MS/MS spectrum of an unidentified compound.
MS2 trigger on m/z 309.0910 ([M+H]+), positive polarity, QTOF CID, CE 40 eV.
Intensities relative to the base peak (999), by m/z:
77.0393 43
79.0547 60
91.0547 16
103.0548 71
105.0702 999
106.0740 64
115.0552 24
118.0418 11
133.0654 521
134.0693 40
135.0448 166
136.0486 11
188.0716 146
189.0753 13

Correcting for [M+H]+, the parent compound comes out at 309.0910 - 1.0073 = 308.0837 Da.
10 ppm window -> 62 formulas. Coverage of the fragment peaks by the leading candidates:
C12H10F2N6O2 +1.3 ppm, 100%
C14H16N2O4S +2.1 ppm, 100%
C11H14F2N2O6 +5.6 ppm, 100%
While C14H16N2O4S and C12H10F2N6O2 explain an equal share of the peaks, the assignment goes to C14H16N2O4S (+2.1 ppm, RDBE 8).
Peak-by-peak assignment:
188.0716 C11H10NO2+, loss of C3H7NO2S
79.0547 C6H7+, loss of C8H10N2O4S
77.0393 C6H5+, loss of C8H12N2O4S; phenyl
Bond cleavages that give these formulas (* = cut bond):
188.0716 *Cc1ncc(-c2ccccc2OC)o1
79.0547 *c1ccccc1*
77.0393 *c1ccccc1*
Assigned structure COc1ccccc1-c1cnc(CN2CCCS2(=O)=O)o1; molecular formula C14H16N2O4S.
